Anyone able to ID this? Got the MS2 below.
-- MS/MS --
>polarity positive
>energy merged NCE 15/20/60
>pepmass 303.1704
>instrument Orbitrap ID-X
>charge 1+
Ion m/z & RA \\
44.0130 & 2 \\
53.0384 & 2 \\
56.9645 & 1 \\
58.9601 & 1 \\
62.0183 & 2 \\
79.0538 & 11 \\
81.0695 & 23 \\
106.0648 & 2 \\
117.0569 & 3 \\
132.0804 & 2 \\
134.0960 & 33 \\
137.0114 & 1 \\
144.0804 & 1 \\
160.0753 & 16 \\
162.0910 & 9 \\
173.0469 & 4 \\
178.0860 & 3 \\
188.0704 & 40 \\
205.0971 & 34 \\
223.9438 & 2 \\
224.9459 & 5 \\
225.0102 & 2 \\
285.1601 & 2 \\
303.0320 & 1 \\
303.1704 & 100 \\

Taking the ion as [M+H]+, the neutral mass is 303.1704 - 1.0073 = 302.1631 Da.
12 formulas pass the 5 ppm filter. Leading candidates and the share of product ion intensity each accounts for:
C17H22N2O3 +0.3 ppm, 93%
C10H22N8OS -2.0 ppm, 85%
C12H23ClN6O +3.1 ppm, 76%
Top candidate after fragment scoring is C17H22N2O3 at +0.3 ppm with RDBE 8.
With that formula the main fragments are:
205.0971 C11H13N2O2+, loss of C6H10O
188.0704 C11H10NO2+, loss of C6H13NO
160.0753 C10H10NO+, loss of C7H13NO2
134.0960 C9H12N+, loss of C8H11NO3
81.0695 C6H9+, loss of C11H14N2O3
Which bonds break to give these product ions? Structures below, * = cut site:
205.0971 *NC(=O)c1ccc2c(c1)C(C)(C)C(=O)N2
188.0704 *C(=O)c1ccc2c(c1)C(C)(C)C(=O)N2
160.0753 *c1ccc2c(c1)C(C)(C)C(=O)N2
81.0695 *C1CCC(*)CC1
These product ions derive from CC1(C)C(=O)Nc2ccc(C(=O)NC3CCC(O)CC3)cc21, molecular formula C17H22N2O3.
